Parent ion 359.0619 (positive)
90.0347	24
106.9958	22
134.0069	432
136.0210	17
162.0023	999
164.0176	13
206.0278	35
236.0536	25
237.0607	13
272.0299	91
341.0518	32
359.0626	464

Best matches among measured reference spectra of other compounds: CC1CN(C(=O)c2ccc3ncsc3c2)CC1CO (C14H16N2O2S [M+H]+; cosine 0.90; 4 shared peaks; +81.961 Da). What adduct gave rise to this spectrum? [M+H]+. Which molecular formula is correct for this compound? C18H15ClN2O2S. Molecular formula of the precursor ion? C18H16ClN2O2S+. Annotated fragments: 341.0518 C18H14ClN2OS+; 206.0278 C10H8NO2S+; 162.0023 C8H4NOS+; 134.0069 C7H4NS+. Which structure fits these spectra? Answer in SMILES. O=C(c1ccc2ncsc2c1)N1CCOC(c2cccc(Cl)c2)C1. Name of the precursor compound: 6-[2-(3-chlorophenyl)morpholine-4-carbonyl]-1,3-benzothiazole. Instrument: Bruker timsTOF Pro 2. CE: 20/40/60 eV combined. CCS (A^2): 187.6.
